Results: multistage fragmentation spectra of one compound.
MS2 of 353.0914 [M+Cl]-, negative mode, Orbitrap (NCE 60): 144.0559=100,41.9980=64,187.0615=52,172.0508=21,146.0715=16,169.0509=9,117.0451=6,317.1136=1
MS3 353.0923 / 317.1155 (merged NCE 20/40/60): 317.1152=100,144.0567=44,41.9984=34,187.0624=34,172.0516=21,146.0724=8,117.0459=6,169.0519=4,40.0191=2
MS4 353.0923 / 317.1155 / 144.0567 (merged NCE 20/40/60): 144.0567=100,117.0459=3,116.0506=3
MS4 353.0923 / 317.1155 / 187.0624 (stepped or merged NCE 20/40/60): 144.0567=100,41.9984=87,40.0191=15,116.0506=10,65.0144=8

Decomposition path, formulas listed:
C17H14ClN6O-, minus ClH gives C17H13N6O-, minus C9H7N3O gives C8H6N3-
C17H14ClN6O-, minus ClH gives C17H13N6O-, minus C8H6N2 gives C9H7N4O-
Q: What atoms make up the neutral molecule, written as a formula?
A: C17H14N6O
Q: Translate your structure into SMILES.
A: c1cccc2nc(CNC(=O)c3cc(-c4ccncc4)n[nH]3)[nH]c12
